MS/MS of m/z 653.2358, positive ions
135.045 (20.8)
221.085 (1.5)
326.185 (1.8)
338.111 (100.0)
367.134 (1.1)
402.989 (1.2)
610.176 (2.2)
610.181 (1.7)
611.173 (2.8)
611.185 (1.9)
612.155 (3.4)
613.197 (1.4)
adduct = [2M+Na]+
formula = C16H17N3O4
groups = lactam, benzene ring
smiles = o1nc(Cc2ccc3c(c2)OCO3)nc1C1(C)CCCNC1=O
name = 3-{3-[(1,3-dioxaindan-5-yl)methyl]-1,2,4-oxadiazol-5-yl}-3-methylpiperidin-2-one
instrument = Bruker timsTOF Pro 2
collision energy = stepped 20/40/60 eV
ccs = 228.4
